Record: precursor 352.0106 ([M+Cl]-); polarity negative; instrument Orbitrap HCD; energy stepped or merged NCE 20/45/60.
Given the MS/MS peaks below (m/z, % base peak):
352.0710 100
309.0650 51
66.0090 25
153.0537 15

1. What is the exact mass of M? 317.0415
2. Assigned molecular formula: C16H16BrNO
